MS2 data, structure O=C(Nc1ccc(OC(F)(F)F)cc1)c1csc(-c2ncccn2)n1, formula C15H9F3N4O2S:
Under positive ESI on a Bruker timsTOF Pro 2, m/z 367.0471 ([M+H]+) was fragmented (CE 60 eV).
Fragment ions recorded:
# small peaks [up to 5%]
104.0370	107.9904	130.0406	135.9999	189.0232 [C8H5N4S+]
# mid-size peaks [5 to 30%]
79.0294 [C4H3N2+]	95.0295	118.0407	135.0019
# big peaks [over 30%]
123.0019	162.0130	190.0108
CCS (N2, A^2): 179.9
